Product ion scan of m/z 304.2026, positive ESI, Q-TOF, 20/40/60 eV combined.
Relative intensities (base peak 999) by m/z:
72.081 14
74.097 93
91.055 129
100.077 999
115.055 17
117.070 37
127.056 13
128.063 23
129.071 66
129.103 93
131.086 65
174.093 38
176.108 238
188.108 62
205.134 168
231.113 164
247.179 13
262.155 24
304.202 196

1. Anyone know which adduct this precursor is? [M+H]+
2. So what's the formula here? C17H25N3O2
3. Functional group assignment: lactam, urea, benzene ring
4. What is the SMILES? CC(C)N(C)C(=O)NCC1CC(=O)N(C)C1c1ccccc1
